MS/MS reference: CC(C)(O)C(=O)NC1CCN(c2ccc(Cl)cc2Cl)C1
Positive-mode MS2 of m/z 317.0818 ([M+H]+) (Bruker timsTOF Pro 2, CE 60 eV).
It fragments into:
Major [> 30 %]: [144.9607 [C6H3Cl2+], 171.9717 [C7H4Cl2N+]]
Moderate [5–30 %]: [108.9842 [C6H2Cl+], 111.0001 [C6H4Cl+], 135.9953 [C7H3ClN+], 138.0108 [C7H5ClN+], 151.0186, 164.0008, 164.0263 [C9H7ClN+], 172.9695, 173.9874 [C7H6Cl2N+], 177.0341, 178.0414 [C10H9ClN+], 212.0027 [C10H8Cl2N+], 214.0185 [C10H10Cl2N+]]
Minor [≤ 5 %]: [102.0343 [C7H4N+], 139.0164, 143.0730 [C10H9N+], 144.0809 [C10H10N+]]
